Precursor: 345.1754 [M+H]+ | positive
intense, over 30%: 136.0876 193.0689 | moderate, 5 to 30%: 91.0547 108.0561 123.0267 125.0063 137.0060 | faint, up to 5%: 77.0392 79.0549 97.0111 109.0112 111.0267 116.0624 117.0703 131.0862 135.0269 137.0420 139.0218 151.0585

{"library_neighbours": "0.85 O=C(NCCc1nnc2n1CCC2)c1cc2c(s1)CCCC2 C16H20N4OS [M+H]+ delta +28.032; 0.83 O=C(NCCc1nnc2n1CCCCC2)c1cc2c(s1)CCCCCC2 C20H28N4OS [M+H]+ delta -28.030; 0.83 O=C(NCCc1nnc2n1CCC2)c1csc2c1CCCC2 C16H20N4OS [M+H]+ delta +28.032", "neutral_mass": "344.1671", "candidate_formulas": "C18H24N4OS (+3.0 ppm), C10H28N6O3S2 (+4.9 ppm), C20H22F2N2O (-5.5 ppm), C15H28N4OS2 (-6.8 ppm), C18H21FN4O2 (+9.5 ppm); 49 CHNOPSFCl formulas within 10 ppm", "formula": "C18H24N4OS", "smiles": "O=C(NCCc1nnc2n1CCC2)c1cc2c(s1)CCCCCC2", "instrument": "Bruker timsTOF Pro 2", "collision_energy": "60 eV", "ccs": "192.0"}
